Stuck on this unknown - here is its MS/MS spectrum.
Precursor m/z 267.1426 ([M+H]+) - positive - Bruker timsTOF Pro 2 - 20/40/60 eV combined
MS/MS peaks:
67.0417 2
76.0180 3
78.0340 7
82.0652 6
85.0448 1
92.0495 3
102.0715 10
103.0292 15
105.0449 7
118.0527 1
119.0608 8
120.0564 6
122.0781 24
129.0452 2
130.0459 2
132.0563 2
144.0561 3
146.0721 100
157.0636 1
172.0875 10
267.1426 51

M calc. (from [M+H]+): 267.1426 - 1.0073 = 266.1353 Da
Note: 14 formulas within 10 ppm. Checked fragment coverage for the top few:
C8H14N10O +0.4 ppm, 76%
C10H17F3N4O -0.5 ppm, 22%
C13H16F2N4 +3.8 ppm, 99%
C12H18N4O3 -9.6 ppm, 74%
C13H16F2N4 accounts for m/z 102.0715 as C5H9FN+, something the runner-up C8H14N10O cannot do.
Scoring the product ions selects C13H16F2N4 (mass error +3.8 ppm, RDBE 7).
So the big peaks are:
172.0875 C10H10N3+, loss of C3H7F2N
146.0721 C8H8N3+, loss of C5H9F2N
122.0781 C5H10F2N+, loss of C8H7N3
119.0608 C7H7N2+, loss of C6H10F2N2
103.0292 C6H3N2+, loss of C7H14F2N2
102.0715 C5H9FN+, loss of C8H8FN3
78.0340 C5H4N+, loss of C8H13F2N3
Matched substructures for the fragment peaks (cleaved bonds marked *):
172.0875 *CCN(CC*)c1ncccc1C#N
103.0292 *c1ncccc1C#N
78.0340 *c1cccnc1*
Our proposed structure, CC(F)(F)CN1CCN(c2ncccc2C#N)CC1, matches the formula C13H16F2N4.
